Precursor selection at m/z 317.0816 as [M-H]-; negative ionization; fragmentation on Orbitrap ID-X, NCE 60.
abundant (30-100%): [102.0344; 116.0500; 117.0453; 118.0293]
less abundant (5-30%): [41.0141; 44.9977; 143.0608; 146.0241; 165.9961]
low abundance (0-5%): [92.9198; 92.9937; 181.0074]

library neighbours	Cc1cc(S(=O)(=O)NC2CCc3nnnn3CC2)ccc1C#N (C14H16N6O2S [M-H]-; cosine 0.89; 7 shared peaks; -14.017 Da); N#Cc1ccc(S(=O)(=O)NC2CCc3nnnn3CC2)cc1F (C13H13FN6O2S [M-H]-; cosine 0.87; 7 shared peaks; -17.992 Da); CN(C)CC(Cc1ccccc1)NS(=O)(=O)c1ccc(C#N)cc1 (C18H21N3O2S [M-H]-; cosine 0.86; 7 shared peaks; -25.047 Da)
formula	C13H14N6O2S
rdbe	10
groups	nitrile; sulfonamide; benzene ring
smiles	N#Cc1ccc(S(=O)(=O)NC2CCc3nnnn3CC2)cc1
